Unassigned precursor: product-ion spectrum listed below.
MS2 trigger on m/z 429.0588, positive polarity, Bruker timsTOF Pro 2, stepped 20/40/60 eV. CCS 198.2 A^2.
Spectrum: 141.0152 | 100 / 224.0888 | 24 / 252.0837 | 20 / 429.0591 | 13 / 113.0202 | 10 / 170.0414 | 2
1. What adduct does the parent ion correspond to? [M+H]+
2. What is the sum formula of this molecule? C19H16Cl2F2N2O3
3. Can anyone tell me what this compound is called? N-(3,5-dichloro-4-hydroxyphenyl)-1-(2,4-difluorobenzoyl)piperidine-4-carboxamide
4. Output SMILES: O=C(Nc1cc(Cl)c(O)c(Cl)c1)C1CCN(C(=O)c2ccc(F)cc2F)CC1
